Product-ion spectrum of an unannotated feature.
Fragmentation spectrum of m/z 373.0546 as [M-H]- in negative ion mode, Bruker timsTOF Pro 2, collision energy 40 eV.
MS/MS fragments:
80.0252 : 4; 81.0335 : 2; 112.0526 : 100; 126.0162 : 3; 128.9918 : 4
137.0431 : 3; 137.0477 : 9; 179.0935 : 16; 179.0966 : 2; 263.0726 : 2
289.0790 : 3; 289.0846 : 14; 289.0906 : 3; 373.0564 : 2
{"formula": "C14H16ClFN4O3S", "smiles": "COCc1nc2n(n1)CCCC2NS(=O)(=O)c1c(F)cccc1Cl", "name": "2-chloro-6-fluoro-N-[2-(methoxymethyl)-5H,6H,7H,8H-[1,2,4]triazolo[1,5-a]pyridin-8-yl]benzene-1-sulfonamide"}
